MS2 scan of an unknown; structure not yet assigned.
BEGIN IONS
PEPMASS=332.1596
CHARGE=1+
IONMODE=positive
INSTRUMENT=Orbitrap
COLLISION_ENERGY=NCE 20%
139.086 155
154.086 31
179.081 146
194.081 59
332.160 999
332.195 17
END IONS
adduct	[M+H]+
neutral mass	331.1532
precursor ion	C17H22N3O4+
formula	C17H21N3O4
rdbe	9
smiles	COc1cc(NC(=O)Cn2cnc(C(C)C)cc2=O)cc(OC)c1
